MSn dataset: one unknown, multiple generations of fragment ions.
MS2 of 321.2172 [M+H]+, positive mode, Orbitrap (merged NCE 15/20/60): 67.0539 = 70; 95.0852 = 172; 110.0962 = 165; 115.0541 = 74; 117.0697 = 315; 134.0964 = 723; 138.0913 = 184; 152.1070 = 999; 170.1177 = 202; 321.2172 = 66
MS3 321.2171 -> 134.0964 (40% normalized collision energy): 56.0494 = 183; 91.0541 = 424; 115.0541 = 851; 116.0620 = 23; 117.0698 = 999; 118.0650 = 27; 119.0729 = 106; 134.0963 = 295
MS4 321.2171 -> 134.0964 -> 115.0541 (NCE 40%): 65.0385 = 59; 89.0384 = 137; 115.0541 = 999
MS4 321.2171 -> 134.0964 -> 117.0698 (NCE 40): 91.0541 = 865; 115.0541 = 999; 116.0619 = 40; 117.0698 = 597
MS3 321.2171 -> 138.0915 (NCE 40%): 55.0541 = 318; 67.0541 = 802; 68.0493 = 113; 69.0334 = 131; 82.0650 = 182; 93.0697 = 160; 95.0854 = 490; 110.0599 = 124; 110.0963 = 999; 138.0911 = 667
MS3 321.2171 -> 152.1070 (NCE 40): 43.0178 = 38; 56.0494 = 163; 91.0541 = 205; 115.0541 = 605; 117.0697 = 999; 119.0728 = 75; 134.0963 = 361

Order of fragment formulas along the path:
C18H29N2O3+ -(C9H17NO3)-> C9H12N+ -(H5N)-> C9H7+
C18H29N2O3+ -(C9H17NO3)-> C9H12N+ -(H3N)-> C9H9+
C18H29N2O3+ -(C10H17NO2)-> C8H12NO+
C18H29N2O3+ -(C9H15NO2)-> C9H14NO+
Formula	C18H28N2O3
Smiles	COC(C1CCCN1)C(C)C(=O)NC(C)C(O)c1ccccc1
Name	Dap-NE
